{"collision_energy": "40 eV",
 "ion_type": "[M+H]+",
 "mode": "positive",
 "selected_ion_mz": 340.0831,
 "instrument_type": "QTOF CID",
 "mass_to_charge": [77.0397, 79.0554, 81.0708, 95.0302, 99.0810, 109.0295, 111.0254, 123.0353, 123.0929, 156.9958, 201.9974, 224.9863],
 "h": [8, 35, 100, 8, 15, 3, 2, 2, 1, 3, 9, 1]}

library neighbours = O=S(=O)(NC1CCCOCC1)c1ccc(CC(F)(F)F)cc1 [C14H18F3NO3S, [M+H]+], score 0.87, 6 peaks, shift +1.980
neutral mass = 339.0752
formula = C13H16F3NO4S
fragments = 201.9974 C7H5FNO3S+, 156.9958 C6H5O3S+, 99.0810 C6H11O+, 81.0708 C6H9+
smiles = O=S(=O)(NC1CCCOCC1)c1ccccc1OC(F)(F)F
